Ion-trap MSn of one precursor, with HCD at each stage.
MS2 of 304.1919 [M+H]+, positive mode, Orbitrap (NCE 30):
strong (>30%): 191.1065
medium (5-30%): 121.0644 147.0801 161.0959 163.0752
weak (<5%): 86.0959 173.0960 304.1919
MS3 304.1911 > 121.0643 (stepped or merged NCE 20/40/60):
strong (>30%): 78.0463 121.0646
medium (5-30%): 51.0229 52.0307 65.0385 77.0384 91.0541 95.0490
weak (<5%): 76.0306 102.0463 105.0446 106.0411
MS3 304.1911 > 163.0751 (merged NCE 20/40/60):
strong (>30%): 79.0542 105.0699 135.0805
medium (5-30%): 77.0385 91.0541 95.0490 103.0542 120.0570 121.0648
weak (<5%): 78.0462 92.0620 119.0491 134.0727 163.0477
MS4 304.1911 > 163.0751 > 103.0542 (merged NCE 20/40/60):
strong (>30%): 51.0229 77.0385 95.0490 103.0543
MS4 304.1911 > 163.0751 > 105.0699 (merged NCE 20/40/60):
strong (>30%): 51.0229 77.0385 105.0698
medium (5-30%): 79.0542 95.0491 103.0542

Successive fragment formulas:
C18H26NO3+ -(C10H17NO2)-> C8H9O+
C18H26NO3+ -(C8H15NO)-> C10H11O2+ -(C2H4O2)-> C8H7+
C18H26NO3+ -(C8H15NO)-> C10H11O2+ -(C2H2O2)-> C8H9+
formula: C18H25NO3
class: Benzenoids / Benzene and substituted derivatives
smiles: COc1ccc(C2(C(=O)N3CCCCC3)CCOCC2)cc1
